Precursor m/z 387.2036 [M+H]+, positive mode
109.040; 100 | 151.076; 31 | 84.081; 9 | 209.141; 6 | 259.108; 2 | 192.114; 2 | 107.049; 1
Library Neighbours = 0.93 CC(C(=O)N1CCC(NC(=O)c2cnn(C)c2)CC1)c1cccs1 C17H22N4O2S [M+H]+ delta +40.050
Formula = C20H26N4O4
Fragments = 209.141 C10H17N4O+, 151.076 C9H11O2+, 109.040 C5H5N2O+, 84.081 C5H10N+
Diagnostic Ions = 84.081 = tetrahydropyridinium (piperidine type)
Smiles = COc1ccc(CC(=O)N2CCC(NC(=O)c3cnn(C)c3)CC2)cc1OC
Name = N-{1-[2-(3,4-dimethoxyphenyl)acetyl]piperidin-4-yl}-1-methyl-1H-pyrazole-4-carboxamide
Instrument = Bruker timsTOF Pro 2
Collision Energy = 40 eV
Ccs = 197.6
